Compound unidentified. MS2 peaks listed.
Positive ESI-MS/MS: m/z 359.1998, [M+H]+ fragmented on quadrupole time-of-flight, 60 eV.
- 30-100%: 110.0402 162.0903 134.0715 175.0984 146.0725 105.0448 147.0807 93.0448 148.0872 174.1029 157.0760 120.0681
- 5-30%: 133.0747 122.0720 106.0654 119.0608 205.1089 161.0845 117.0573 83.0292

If [M+H]+ is correct, the neutral compound is 359.1998 - 1.0073 = 358.1925 Da.
Formula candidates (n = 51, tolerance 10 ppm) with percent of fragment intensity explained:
C15H24F2N6O2 -1.0 ppm, 95%
C18H23FN6O +2.2 ppm, 100%
C16H28FN4O2P -2.4 ppm, 95%
C17H27FN2O5 +5.9 ppm, 95%
Since C18H23FN6O explains more fragment intensity than any rival, it was chosen (+2.2 ppm, RDBE 10).
Breaking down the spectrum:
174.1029 C10H12N3+, loss of C8H12FN3O
157.0760 C10H9N2+, loss of C8H15FN4O
148.0872 C8H10N3+, loss of C10H14FN3O
134.0715 C7H8N3+, loss of C11H16FN3O
133.0747 C8H9N2+, loss of C10H15FN4O
110.0402 C6H5FN+, loss of C12H19N5O
105.0448 C6H5N2+, loss of C12H19FN4O
Answer: C18H23FN6O, CNC(=O)c1nc(C)c(C)c(N2CCC(NCc3ncccc3F)C2)n1
